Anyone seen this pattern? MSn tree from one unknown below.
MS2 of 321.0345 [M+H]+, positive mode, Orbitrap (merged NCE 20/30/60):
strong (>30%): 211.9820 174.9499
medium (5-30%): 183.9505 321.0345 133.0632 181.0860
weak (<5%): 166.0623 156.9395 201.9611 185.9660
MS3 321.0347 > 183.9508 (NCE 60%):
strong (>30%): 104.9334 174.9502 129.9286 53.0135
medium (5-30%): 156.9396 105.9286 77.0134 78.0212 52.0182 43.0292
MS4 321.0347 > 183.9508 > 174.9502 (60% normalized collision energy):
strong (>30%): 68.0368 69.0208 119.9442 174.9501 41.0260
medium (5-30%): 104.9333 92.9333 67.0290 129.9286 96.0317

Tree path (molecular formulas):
C13H14BrN4O+ -(C8H11NO)-> C5H3BrN3+
Based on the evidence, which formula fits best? C13H13BrN4O. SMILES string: Cc1cc(OC2CN(c3ncc(Br)cn3)C2)ccn1.
